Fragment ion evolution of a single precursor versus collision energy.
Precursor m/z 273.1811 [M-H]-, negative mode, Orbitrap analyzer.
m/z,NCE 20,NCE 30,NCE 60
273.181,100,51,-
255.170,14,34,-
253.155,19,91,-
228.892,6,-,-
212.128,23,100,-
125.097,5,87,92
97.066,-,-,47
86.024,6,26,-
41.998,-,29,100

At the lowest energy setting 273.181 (C13H25N2O4-) is the base peak; at the highest, 41.998 (CNO-) is.
FRAGMENTS: 255.170 C13H23N2O3-; 212.128 C11H18NO3-; 125.097 C8H13O-; 97.066 C6H9O-; 86.024 C3H4NO2-; 41.998 CNO-
FORMULA: C13H26N2O4
SMILES: O=C(CCCCCCCC(=O)NCCO)NCCO
NAME: Adelmidrol
